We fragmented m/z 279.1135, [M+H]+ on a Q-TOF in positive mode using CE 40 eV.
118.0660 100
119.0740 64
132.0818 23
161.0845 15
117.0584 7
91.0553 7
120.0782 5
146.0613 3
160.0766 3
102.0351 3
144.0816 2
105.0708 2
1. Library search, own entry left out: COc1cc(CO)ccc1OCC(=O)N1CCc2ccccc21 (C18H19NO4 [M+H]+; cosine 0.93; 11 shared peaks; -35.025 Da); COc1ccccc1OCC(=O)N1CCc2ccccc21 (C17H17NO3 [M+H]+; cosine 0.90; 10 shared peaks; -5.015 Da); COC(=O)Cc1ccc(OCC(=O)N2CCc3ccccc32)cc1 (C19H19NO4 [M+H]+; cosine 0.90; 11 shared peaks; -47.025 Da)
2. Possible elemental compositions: C11H19ClF4O (+0.6 ppm), C17H14N2O2 (+2.5 ppm), C6H17ClF2N6O2 (-2.6 ppm), C14H18ClF3 (+4.7 ppm); 28 CHNOPSFCl formulas within 10 ppm
3. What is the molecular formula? C17H14N2O2
4. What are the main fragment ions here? 132.0818 C9H10N+; 119.0740 C8H9N+; 118.0660 C8H8N+
5. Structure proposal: c1cccc2c1N(C(=O)COc1ccc(C#N)cc1)CC2
